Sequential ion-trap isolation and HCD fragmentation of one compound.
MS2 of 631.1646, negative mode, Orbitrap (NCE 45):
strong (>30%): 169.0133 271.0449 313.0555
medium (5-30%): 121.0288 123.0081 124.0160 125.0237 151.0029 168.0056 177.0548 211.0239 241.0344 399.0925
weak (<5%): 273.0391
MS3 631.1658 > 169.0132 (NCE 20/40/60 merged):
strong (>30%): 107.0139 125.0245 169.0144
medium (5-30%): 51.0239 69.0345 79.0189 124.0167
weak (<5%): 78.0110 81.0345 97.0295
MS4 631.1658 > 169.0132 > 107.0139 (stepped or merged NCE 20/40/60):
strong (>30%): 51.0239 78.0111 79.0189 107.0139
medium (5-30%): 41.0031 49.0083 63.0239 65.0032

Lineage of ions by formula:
C30H31O15- -(C23H26O10)-> C7H5O5- -(CH2O3)-> C6H3O2-
Which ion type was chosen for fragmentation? [M-H]-
Elemental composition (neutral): C30H32O15
Inferred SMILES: CC12CC3(O)OC(O1)C1(COC(=O)c4ccccc4)C3CC21OC1OC(COC(=O)c2cc(O)c(O)c(O)c2)C(O)C(O)C1O
Name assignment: galloylpaeoniflorin
Most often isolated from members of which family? Paeoniaceae
